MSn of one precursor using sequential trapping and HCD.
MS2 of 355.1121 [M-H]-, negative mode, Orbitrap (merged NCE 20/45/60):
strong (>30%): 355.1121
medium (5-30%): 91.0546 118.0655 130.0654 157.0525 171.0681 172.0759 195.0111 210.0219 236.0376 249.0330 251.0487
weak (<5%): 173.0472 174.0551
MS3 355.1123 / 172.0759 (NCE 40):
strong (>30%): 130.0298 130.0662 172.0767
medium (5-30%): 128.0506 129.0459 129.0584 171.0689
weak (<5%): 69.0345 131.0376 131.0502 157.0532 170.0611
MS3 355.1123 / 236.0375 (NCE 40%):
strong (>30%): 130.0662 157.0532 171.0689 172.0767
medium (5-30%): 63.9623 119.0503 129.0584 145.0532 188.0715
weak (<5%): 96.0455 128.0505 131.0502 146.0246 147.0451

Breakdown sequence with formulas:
C19H19N2O3S-, minus C8H9NO2S gives C11H10NO-
C19H19N2O3S-, minus C8H9N gives C11H10NO3S-
- Based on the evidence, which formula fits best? C19H20N2O3S
- What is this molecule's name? 4-(3,5-DIMETHYL-1,2-OXAZOL-4-YL)-N-(2-PHENYLETHYL)BENZENE-1-SULFONAMIDE
- Annotated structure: Cc1noc(C)c1-c1ccc(S(=O)(=O)NCCc2ccccc2)cc1
